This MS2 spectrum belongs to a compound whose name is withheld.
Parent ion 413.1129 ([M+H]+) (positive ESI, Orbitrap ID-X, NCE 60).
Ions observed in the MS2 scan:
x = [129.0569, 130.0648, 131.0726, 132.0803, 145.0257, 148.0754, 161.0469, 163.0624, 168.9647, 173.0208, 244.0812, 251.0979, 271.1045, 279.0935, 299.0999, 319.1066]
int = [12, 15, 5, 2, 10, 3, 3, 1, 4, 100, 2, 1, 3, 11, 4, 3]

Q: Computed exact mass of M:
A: 412.1068
Q: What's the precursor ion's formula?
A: C19H20F3N2O3S+
Q: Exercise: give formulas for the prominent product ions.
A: 173.0208 C8H4F3O+; 130.0648 C9H8N+; 129.0569 C9H7N+
Q: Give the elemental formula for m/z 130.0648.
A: C9H8N+
Q: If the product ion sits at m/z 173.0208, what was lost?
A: C11H16N2O2S
Q: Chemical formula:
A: C19H19F3N2O3S
Q: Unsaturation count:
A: 10
Q: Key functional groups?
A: amide; aniline nitrogen; sulfonamide; benzene ring; trifluoromethyl
Q: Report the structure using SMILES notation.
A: CCS(=O)(=O)N1CCCc2cc(NC(=O)c3ccccc3C(F)(F)F)ccc21
